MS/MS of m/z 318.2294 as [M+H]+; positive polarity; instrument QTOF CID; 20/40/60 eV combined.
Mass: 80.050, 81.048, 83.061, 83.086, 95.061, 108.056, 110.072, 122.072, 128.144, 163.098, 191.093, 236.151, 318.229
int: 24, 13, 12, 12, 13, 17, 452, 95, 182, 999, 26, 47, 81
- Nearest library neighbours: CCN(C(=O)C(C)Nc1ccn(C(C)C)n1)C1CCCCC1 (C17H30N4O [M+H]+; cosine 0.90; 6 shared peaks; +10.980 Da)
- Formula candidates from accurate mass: C17H27N5O (+1.8 ppm), C17H35NS2 (+3.3 ppm), C15H32N3O2P (-3.4 ppm), C16H32ClN3O (-4.0 ppm), C14H31N5OS (-8.9 ppm); 8 CHNOPSFCl formulas within 10 ppm
- What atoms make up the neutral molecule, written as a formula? C17H27N5O
- Which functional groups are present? amide, nitrile, pyrazole
- Which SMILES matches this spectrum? N#CCCn1ccc(NC(C)C(=O)N(CC)C2CCCCC2)n1
